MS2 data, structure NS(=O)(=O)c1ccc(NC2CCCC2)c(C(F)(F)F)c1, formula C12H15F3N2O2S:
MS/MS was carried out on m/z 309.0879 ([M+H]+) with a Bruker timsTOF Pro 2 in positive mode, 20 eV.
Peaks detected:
241.026;100,
223.999;57,
221.019;25,
243.020;7,
69.070;6,
160.038;4,
309.087;3,
225.995;3,
176.032;3
Ion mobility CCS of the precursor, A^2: 166.7
